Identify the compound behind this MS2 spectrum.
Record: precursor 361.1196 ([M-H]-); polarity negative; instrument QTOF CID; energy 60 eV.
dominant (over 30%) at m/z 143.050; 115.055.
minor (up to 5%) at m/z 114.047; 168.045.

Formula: C21H18N2O4
Groups: amide, phenol, carbamate, benzene ring
Smiles: O=C(NCc1cccc(N2CCOC2=O)c1)c1cc2ccccc2cc1O
